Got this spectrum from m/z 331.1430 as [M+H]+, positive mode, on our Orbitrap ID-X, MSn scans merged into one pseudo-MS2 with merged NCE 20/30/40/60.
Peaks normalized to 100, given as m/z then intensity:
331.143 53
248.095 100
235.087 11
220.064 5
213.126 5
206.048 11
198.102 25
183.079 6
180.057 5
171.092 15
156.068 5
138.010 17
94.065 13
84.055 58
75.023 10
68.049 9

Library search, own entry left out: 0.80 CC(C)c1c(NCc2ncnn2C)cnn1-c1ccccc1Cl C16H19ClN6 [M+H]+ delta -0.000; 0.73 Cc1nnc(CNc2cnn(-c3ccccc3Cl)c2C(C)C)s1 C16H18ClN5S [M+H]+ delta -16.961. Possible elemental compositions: C16H19ClN6 (-0.8 ppm), C15H29Cl2FS (+1.9 ppm), C11H16F2N8O2 (-2.1 ppm), C13H28ClFN2S2 (-2.8 ppm); 30 CHNOPSFCl formulas within 5 ppm. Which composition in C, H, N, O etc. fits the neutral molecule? C16H19ClN6. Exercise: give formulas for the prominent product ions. 248.095 C13H15ClN3+, 235.087 C12H14ClN3+, 206.048 C10H9ClN3+, 198.102 C12H12N3+, 171.092 C11H11N2+, 94.065 C6H8N+, 84.055 C3H6N3+, 75.023 C6H3+. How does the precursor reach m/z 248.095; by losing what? C3H5N3. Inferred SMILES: CC(C)c1c(NCc2cnnn2C)cnn1-c1ccccc1Cl. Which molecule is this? 1-(2-chlorophenyl)-N-[(1-methyl-1H-1,2,3-triazol-5-yl)methyl]-5-(propan-2-yl)-1H-pyrazol-4-amine.
